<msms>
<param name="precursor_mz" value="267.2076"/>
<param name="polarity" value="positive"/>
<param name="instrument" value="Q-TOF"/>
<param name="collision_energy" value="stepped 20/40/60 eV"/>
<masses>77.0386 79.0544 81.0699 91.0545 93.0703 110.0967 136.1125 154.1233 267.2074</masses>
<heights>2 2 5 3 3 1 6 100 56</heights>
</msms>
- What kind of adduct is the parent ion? [M+H]+
- Write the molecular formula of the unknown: C15H26N2O2
- Canonical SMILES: CC(C(=O)NC1CCCC1)N1CC2CCC(O)C2C1
